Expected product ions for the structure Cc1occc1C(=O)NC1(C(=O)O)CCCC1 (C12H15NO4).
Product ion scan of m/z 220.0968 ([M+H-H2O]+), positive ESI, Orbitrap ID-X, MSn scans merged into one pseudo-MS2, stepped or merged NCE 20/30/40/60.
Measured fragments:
intense (30-100%): 109.0284 [C6H5O2+] | moderate (5-30%): 43.0178 [C2H3O+],192.1018 [C11H14NO2+],53.0385 [C4H5+],89.0384,174.0663
